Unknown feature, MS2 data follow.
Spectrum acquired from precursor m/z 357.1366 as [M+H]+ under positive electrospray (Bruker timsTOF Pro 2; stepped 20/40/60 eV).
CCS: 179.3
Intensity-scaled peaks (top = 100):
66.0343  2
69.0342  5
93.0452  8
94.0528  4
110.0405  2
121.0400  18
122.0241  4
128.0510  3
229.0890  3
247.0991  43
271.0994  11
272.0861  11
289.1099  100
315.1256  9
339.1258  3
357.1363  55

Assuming [M+H]+, what neutral mass results? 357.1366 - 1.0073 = 356.1293 Da.
Taking C18H17FN4O3 from the 81 candidates at 10 ppm (+2.4 ppm error, RDBE 12).
Sub-formulas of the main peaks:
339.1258 C18H16FN4O2+, loss of water (H2O)
315.1256 C16H16FN4O2+, loss of ketene (C2H2O)
289.1099 C14H14FN4O2+, loss of C4H4O
271.0994 C14H12FN4O+, loss of C4H6O2
247.0991 C12H12FN4O+, loss of C6H6O2
121.0400 C6H5N2O+, loss of C12H13FN2O2
94.0528 C5H6N2+, loss of C13H12FN2O3
93.0452 C5H5N2+, loss of C13H13FN2O3
69.0342 C4H5O+, loss of C14H13FN4O2
The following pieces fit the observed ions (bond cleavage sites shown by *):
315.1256 *Nc1cc(NC(=O)c2ccnc(NC(=O)C3CC3)c2)ccc1F
289.1099 *Nc1cc(C(=O)Nc2ccc(F)c(NC(C)=O)c2)ccn1
247.0991 *Nc1cc(C(=O)Nc2ccc(F)c(N*)c2)ccn1
94.0528 *Nc1cc(*)ccn1
Result: 2-cyclopropaneamido-N-(3-acetamido-4-fluorophenyl)pyridine-4-carboxamide | C18H17FN4O3 | CC(=O)Nc1cc(NC(=O)c2ccnc(NC(=O)C3CC3)c2)ccc1F
